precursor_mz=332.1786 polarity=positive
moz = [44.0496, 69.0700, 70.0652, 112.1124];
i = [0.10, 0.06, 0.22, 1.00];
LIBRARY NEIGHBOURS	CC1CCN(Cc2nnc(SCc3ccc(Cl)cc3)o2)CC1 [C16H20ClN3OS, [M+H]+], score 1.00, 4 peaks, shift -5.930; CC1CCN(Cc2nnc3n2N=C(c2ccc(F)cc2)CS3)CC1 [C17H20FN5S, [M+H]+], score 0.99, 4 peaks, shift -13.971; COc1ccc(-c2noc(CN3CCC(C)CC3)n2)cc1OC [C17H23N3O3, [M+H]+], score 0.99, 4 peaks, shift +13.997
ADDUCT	[M+H]+
FORMULA	C18H25N3OS
PRECURSOR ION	C18H26N3OS+
SMILES	CC1CCN(CC(=O)Nc2sc3c(c2C#N)C(C)CCC3)CC1
INSTRUMENT	Orbitrap ID-X
COLLISION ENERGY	60% (normalized)
